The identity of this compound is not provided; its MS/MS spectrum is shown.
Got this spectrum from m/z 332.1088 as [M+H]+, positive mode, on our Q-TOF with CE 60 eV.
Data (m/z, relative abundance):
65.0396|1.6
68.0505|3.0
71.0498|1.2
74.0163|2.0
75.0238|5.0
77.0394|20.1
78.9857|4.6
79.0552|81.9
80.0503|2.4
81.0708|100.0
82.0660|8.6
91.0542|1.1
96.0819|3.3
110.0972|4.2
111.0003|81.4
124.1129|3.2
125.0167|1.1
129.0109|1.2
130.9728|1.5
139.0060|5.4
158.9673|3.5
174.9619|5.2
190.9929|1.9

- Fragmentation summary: 111.0003 C6H4Cl+; 81.0708 C6H9+; 79.0552 C6H7+
- Hallmark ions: 77.0394 = phenyl
- Provide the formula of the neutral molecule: C15H22ClNO3S
- Assigned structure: COC1CCC(NCCS(=O)(=O)c2ccc(Cl)cc2)CC1
